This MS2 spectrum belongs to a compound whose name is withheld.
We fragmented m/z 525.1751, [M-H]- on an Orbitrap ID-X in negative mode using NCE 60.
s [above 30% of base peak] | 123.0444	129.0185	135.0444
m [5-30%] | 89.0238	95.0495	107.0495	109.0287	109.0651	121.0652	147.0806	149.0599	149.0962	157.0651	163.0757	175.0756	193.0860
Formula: C28H30O10
Smiles: CC12CC3OC(=O)C1COC14OC5(C2C1=O)C(O)(CCC1C4CC2OC24CC=CC(=O)C14C)C(=O)OC35C
Name: Physalin F
Main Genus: Physalis
